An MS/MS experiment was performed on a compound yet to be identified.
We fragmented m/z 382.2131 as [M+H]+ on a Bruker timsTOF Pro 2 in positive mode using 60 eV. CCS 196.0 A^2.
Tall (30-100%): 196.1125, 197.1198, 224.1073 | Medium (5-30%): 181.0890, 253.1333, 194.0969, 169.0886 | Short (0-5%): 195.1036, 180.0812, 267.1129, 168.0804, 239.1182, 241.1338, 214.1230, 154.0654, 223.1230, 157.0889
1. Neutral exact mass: 381.2052
2. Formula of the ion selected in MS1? C22H28N3O3+
3. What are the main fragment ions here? 253.1333 C16H17N2O+; 224.1073 C15H14NO+; 197.1198 C14H15N+; 196.1125 C14H14N+; 194.0969 C14H12N+; 181.0890 C13H11N+; 180.0812 C13H10N+; 169.0886 C12H11N+
4. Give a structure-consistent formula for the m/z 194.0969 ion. C14H12N+
5. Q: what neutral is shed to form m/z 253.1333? C6H11NO2
6. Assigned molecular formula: C22H27N3O3
7. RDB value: 11
8. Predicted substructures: amide; benzene ring; pyridine
9. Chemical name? N-[(4-carbamoyloxan-4-yl)methyl]-7-methyl-1,2,3,4-tetrahydroacridine-9-carboxamide
10. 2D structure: Cc1ccc2nc3c(c(C(=O)NCC4(C(N)=O)CCOCC4)c2c1)CCCC3
